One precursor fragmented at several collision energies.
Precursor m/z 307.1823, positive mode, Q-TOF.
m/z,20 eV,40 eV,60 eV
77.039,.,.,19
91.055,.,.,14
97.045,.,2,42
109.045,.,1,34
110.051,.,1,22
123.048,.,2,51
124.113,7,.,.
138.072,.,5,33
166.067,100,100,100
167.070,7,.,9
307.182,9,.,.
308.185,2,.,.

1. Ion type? [M+H]+
2. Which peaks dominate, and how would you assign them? 166.067 C9H9FNO+; 138.072 C8H9FN+; 123.048 C7H6FN+; 109.045 C7H6F+; 97.045 C6H6F+; 91.055 C7H7+; 77.039 C6H5+
3. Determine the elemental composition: C17H23FN2O2
4. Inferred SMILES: CN(C)c1ccc(C(=O)NC2C3CCC(C3)C2CO)c(F)c1
5. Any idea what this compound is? 4-(dimethylamino)-2-fluoro-N-[3-(hydroxymethyl)bicyclo[2.2.1]heptan-2-yl]benzamide
